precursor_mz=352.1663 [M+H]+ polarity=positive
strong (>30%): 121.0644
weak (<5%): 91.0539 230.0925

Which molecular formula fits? C20H21N3O3. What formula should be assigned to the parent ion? C20H22N3O3+. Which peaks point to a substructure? 91.0539 = benzyl/tropylium. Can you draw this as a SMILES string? COc1cccc(CN(C)C(=O)c2cc(C3CC3)nc3onc(C)c23)c1. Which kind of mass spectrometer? Orbitrap ID-X. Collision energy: NCE 30.
